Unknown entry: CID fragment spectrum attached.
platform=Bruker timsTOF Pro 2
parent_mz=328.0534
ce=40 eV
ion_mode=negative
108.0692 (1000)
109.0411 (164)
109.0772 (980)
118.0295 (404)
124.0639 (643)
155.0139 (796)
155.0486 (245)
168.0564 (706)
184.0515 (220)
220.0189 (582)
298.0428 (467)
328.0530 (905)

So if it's [M-H]-, the molecule itself is 328.0534 + 1.0073 = 329.0607 Da.
Of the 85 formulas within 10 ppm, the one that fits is C13H16ClN3O3S (+1.8 ppm, RDBE 7).
Candidate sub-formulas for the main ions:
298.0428 C12H13ClN3O2S-, loss of formaldehyde (CH2O)
220.0189 C9H6N3O2S-, loss of C4H9ClO
118.0295 C7H4NO-, loss of C6H11ClN2O2S
109.0772 C6H9N2-, loss of C7H6ClNO3S
108.0692 C6H8N2-, loss of C7H7ClNO3S
What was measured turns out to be CC(C)n1cnc(S(=O)(=O)Nc2cccc(CO)c2Cl)c1, i.e. C13H16ClN3O3S.
